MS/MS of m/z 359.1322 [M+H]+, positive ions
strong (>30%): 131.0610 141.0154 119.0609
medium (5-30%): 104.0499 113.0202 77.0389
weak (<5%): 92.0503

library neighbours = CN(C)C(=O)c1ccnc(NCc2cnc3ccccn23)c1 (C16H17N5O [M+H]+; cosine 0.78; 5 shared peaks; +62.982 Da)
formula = C18H16F2N4O2
fragments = 141.0154 C7H3F2O+; 119.0609 C7H7N2+; 113.0202 C6H3F2+; 77.0389 C6H5+
smiles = CN(Cc1nc2ccccc2[nH]1)C(=O)CNC(=O)c1cc(F)cc(F)c1
name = N-[(1H-1,3-benzodiazol-2-yl)methyl]-2-[(3,5-difluorophenyl)formamido]-N-methylacetamide
instrument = Bruker timsTOF Pro 2
collision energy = 60 eV
ccs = 181.1
